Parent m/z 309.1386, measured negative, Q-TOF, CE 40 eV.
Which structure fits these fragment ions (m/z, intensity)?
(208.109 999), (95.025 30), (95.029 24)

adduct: [M-H]-
candidate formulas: C14H22N4O2S (-1.5 ppm), C11H23FN4O3S (-5.2 ppm), C8H20FN8O2P (+9.0 ppm), C17H18N4O2 (+9.4 ppm); 32 CHNOPSFCl formulas within 10 ppm
formula: C14H22N4O2S
fragments: 95.025 C4H3N2O-
smiles: CC(C)c1nsc(NC2CCN(C3CCOCC3)C2=O)n1
